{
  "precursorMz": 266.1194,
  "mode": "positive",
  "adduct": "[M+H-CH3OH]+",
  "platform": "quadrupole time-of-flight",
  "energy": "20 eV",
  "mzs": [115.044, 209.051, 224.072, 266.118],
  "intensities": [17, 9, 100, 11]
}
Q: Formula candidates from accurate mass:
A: C10H24ClN5OS (-2.3 ppm), C15H20FNO4 (+2.4 ppm), C13H25F2NS2 (-4.4 ppm); 25 CHNOPSFCl formulas within 10 ppm
Q: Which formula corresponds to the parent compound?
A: C15H20FNO4
Q: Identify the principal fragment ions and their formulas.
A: 224.072 C11H11FNO3+
Q: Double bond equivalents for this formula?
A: 6
Q: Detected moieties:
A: ester; amide; methoxy; benzene ring; aryl fluoride
Q: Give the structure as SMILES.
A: COC(=O)CCC(=O)N(c1ccc(OC)c(F)c1)C(C)C
